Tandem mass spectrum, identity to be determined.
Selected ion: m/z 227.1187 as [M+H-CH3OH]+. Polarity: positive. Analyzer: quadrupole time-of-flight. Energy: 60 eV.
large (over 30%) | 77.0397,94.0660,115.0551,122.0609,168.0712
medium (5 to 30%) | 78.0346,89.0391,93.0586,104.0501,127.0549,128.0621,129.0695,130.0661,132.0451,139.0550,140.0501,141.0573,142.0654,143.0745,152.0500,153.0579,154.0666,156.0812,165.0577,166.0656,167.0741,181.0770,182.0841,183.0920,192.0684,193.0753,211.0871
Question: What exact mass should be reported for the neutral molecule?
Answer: 258.1368
Question: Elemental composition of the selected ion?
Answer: C14H15N2O+
Question: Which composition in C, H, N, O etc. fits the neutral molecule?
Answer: C15H18N2O2
Question: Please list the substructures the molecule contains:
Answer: amide; methoxy; benzene ring
Question: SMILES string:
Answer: COCc1cccc(NC(=O)c2ccc(C)n2C)c1
Question: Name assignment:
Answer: N-[3-(methoxymethyl)phenyl]-1,5-dimethyl-1H-pyrrole-2-carboxamide
